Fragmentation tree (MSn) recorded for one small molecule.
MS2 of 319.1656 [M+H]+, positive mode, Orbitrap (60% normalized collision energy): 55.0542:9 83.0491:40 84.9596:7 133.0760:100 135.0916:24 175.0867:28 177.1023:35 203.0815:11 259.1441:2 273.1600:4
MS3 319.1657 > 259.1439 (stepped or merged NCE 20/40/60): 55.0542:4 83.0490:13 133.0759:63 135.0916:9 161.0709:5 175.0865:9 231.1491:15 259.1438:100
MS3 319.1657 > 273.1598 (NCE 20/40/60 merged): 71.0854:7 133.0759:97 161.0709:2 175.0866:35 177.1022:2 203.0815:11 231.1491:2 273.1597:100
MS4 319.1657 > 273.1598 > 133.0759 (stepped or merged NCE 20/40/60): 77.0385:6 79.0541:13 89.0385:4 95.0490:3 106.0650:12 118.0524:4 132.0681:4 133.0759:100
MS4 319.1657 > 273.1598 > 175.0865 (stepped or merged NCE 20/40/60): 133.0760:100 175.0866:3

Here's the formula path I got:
C17H23N2O4+ -(C2H4O2)-> C15H19N2O2+
C17H23N2O4+ -(CH2O2)-> C16H21N2O2+ -(C8H12O2)-> C8H9N2+
C17H23N2O4+ -(CH2O2)-> C16H21N2O2+ -(C6H10O)-> C10H11N2O+
What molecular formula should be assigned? C17H22N2O4. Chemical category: Organoheterocyclic compounds > Indoles and derivatives. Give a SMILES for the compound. CC(=O)N1CCc2cc(NC(=O)CC(C)(C)CC(=O)O)ccc21.
